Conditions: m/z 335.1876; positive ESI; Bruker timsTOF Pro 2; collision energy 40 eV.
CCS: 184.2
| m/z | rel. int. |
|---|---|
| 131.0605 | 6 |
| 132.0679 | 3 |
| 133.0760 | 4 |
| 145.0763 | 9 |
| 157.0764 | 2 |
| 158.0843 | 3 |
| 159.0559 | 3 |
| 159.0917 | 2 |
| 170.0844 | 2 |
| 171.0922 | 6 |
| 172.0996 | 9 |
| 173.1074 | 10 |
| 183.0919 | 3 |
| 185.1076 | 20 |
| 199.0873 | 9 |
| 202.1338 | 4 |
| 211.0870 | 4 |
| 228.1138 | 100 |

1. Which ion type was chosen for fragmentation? [M+H]+
2. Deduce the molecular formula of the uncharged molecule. C20H22N4O
3. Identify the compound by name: 3-(1H-1,3-benzodiazol-2-yl)-N-(3-methylphenyl)piperidine-1-carboxamide
4. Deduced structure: Cc1cccc(NC(=O)N2CCCC(c3nc4ccccc4[nH]3)C2)c1
